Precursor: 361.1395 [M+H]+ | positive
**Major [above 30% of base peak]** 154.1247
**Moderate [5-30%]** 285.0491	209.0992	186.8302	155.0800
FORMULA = C16H22F2N2O3S
SMILES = Cc1cc(F)c(S(=O)(=O)NC2CCCC(C(=O)N(C)C)C2)cc1F
INSTRUMENT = Bruker timsTOF Pro 2
COLLISION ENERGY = 20 eV
CCS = 261.1
